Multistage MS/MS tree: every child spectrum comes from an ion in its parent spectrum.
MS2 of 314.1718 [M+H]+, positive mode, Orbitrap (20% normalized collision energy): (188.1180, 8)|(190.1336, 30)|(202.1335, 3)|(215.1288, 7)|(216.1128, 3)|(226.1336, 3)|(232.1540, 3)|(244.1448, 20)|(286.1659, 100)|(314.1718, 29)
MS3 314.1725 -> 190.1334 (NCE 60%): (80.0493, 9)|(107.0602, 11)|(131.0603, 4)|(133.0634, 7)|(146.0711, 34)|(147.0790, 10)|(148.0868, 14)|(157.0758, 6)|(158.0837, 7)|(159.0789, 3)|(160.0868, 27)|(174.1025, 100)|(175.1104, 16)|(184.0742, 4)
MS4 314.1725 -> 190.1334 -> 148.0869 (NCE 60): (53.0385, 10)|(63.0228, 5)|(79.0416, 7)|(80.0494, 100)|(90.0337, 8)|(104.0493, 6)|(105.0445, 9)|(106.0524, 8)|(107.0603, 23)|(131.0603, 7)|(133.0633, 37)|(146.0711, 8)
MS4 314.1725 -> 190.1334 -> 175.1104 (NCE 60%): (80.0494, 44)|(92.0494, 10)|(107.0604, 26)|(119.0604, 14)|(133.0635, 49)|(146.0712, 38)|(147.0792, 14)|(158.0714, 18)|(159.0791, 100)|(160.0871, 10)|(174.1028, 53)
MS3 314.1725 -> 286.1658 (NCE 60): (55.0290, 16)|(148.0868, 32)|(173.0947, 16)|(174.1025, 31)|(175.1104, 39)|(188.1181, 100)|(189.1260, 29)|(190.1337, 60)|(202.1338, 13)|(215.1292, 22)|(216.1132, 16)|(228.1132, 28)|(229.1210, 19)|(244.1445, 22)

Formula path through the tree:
C15H20N7O+ -(C4H4N4O)-> C11H16N3+ -(C3H6)-> C8H10N3+
C15H20N7O+ -(C4H4N4O)-> C11H16N3+ -(CH3)-> C10H13N3+
C15H20N7O+ -(N2)-> C15H20N5O+
FORMULA	C15H19N7O
SMILES	CC(C)c1nc2cc(NC(=O)CCn3cnnn3)ccc2n1C
